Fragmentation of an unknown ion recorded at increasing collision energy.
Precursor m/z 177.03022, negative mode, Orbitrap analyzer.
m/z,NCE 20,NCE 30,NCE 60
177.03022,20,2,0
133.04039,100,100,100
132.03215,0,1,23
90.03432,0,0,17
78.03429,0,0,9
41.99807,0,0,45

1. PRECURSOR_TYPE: [M-H]-
2. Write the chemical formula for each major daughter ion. 133.04039 C7H5N2O-, 41.99807 CNO-
3. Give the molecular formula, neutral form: C8H6N2O3
4. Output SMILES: [nH]1c(=O)[nH]c2c(C(=O)O)cccc12
